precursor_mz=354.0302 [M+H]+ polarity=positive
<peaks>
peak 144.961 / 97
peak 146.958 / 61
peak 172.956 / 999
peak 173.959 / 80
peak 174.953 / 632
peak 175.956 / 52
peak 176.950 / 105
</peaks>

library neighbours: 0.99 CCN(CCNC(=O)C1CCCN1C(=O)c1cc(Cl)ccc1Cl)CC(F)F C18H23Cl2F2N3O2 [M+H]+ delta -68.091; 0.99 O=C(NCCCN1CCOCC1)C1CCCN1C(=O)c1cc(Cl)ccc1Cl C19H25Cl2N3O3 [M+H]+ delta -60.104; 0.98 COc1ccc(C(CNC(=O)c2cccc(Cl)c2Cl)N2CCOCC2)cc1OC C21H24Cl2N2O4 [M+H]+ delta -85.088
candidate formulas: C12H14ClFNO6P (-0.6 ppm), C16H13Cl2NO4 (+2.2 ppm), C12H11ClF3N3O2S (+4.7 ppm); 128 CHNOPSFCl formulas within 10 ppm
formula: C16H13Cl2NO4
precursor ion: C16H14Cl2NO4+
rdbe: 10
smiles: COC(=O)COc1cccc(NC(=O)c2cc(Cl)ccc2Cl)c1
instrument: Bruker timsTOF Pro 2
collision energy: 40 eV
ccs: 176.8
